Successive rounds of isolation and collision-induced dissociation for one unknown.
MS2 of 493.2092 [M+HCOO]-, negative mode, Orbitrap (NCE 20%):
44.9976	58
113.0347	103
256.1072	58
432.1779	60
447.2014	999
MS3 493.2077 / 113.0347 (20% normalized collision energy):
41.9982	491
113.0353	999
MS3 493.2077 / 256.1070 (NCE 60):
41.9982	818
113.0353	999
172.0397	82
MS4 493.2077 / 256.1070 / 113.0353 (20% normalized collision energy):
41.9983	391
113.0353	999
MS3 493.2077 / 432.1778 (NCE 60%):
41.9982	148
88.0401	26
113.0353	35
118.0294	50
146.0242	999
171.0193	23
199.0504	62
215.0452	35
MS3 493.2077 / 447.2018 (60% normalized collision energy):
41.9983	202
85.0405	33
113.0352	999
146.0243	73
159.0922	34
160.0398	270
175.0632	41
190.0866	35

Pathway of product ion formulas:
C26H29N4O6-, minus C22H24N2O4 gives C4H5N2O2-
C26H29N4O6-, minus C2H5O2 gives C24H24N4O4-
C26H29N4O6-, minus CH2O2 gives C25H27N4O4-
State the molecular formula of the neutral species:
C25H28N4O4
Is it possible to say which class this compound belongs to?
Organic acids and derivatives / Carboxylic acids and derivatives
Inferred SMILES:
COc1ccc(OC)c2c1cc(C(=O)NC(C)C(=O)NCCc1c[nH]c3ccccc13)n2C
